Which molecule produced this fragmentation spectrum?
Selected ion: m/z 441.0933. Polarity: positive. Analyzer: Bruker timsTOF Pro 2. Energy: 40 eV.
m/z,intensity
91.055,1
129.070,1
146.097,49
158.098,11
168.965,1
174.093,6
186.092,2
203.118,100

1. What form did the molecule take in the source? [M+H]+
2. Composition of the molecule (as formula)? C21H21BrN4O2
3. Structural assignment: NC(=O)C1(c2ccccc2)CCN(Cc2nc(Cc3cccc(Br)c3)no2)C1
